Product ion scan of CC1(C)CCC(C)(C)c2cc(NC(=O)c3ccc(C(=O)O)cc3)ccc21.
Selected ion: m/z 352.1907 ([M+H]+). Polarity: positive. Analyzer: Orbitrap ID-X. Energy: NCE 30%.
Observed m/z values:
69.070 250 C5H9+
111.117 299 C8H15+
135.080 54
149.024 547 C8H5O3+
149.096 43
242.081 262 C14H12NO3+
254.081 94
268.097 572 C16H14NO3+
282.113 999 C17H16NO3+
296.128 670 C18H18NO3+
352.190 404 C22H26NO3+
